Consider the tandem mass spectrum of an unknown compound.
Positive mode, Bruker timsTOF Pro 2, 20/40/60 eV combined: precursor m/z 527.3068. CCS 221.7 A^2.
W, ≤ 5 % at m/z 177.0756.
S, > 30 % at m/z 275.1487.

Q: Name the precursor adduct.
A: [2M+Na]+
Q: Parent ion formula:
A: C24H40N8NaO4+
Q: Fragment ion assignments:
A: 275.1487 C12H20N4NaO2+
Q: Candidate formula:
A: C12H20N4O2
Q: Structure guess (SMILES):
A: C1CCC(O)(CC(=O)N(C)Cc2nnc[nH]2)CC1
